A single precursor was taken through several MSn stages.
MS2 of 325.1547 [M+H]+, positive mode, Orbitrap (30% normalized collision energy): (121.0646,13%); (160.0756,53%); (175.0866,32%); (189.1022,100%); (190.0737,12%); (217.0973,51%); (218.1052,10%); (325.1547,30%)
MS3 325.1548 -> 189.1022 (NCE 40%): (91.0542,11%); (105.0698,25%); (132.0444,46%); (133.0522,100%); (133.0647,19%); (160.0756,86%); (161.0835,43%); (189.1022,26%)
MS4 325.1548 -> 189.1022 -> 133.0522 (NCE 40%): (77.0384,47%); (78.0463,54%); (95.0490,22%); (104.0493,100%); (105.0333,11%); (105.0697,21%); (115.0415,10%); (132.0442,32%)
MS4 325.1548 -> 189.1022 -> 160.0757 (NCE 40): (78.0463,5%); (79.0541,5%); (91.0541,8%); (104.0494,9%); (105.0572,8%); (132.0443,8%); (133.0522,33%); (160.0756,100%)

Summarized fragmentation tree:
C19H21N2O3+ -(C8H8O2)-> C11H13N2O+ -(C3H6N)-> C8H7NO+
C19H21N2O3+ -(C8H8O2)-> C11H13N2O+ -(CH3N)-> C10H10NO+
- Molecular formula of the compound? C19H20N2O3
- Tentative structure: Cc1ccc(OCC(=O)NN=C2CCOc3c(C)cccc32)cc1
